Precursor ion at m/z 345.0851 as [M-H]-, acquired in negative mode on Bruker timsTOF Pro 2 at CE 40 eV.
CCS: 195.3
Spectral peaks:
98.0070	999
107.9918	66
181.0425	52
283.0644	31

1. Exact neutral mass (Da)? 346.0922
2. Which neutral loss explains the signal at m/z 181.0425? C8H8N2S
3. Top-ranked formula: C16H18N4OS2
4. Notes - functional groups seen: amide, tertiary amine, nitrile, pyrrolidine, thiophene, thiazole
5. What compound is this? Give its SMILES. CC(=O)NC1(c2nc(C)cs2)CCN(Cc2cc(C#N)cs2)C1
6. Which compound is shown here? N-{1-[(4-cyanothiophen-2-yl)methyl]-3-(4-methyl-1,3-thiazol-2-yl)pyrrolidin-3-yl}acetamide
